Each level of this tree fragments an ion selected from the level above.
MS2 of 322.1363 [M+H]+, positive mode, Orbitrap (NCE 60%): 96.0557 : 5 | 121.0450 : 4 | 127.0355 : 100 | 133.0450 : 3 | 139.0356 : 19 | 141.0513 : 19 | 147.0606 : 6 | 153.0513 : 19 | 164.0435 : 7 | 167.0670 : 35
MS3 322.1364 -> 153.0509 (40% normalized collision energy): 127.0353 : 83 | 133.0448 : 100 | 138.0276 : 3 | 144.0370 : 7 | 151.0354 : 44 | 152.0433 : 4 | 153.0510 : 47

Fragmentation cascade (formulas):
C16H18F2N3O2+ -(C7H11N3O2)-> C9H7F2+
1. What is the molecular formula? C16H17F2N3O2
2. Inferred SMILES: Cn1cc(NC(=O)C2(c3ccc(F)cc3F)CCOCC2)cn1
